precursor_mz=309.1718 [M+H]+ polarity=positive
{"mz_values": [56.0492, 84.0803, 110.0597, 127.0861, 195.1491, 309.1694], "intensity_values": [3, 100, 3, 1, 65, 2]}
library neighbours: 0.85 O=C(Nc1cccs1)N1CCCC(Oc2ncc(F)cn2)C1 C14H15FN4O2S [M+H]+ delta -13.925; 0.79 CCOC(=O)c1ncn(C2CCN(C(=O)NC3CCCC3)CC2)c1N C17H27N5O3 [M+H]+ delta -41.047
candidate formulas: C15H21FN4O2 (-1.1 ppm), C14H25FO6 (+3.3 ppm), C14H28O5S (-4.0 ppm), C12H22F2N4O3 (-4.8 ppm); 14 CHNOPSFCl formulas within 5 ppm
formula: C15H21FN4O2
precursor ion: C15H22FN4O2+
diagnostic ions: 84.0803 = tetrahydropyridinium (piperidine type)
smiles: O=C(NC1CCCC1)N1CCC(Oc2ncc(F)cn2)CC1
instrument: Orbitrap ID-X
collision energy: NCE 20
